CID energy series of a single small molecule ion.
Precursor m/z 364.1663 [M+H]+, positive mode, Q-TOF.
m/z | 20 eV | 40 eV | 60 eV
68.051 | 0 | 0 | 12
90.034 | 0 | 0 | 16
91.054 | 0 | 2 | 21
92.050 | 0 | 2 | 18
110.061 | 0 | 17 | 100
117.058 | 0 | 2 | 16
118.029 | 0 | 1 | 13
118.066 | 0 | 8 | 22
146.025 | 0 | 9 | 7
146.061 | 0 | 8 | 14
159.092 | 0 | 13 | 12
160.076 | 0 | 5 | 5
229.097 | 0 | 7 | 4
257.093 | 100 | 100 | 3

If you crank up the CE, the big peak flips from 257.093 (C14H13N2O3+) to 110.061 (C6H8NO+).
- Proposed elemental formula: C21H21N3O3
- Structure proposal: Cc1cccc(NC(=O)c2cccc(NC(=O)Cc3c(C)noc3C)c2)c1
